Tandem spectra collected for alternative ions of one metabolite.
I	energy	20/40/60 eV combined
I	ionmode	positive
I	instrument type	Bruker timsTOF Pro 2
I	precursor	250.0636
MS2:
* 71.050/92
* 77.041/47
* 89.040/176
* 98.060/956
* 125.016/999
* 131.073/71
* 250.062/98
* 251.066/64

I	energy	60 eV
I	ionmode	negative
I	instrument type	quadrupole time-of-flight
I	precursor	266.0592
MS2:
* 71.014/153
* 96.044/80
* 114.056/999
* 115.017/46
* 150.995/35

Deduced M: 267.0669 from 250.0636 as [M+H-H2O]+, 267.0665 from 266.0592 as [M-H]-.
Formula: C13H14ClNO3
Peak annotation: from the [M+H-H2O]+ precursor, 131.073 C9H9N+; 125.016 C7H6Cl+; 98.060 C5H8NO+; 89.040 C7H5+; 71.050 C4H7O+
Top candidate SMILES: c1ccc(CC(=O)NC2CC(C(=O)O)C2)cc1Cl
